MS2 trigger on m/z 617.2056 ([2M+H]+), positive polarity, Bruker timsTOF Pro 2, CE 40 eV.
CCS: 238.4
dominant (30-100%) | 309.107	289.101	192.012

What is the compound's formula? C15H17FN2O2S
Assigned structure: Cc1nc(-c2cc(C(=O)N3CCCC(C)(F)C3)co2)cs1
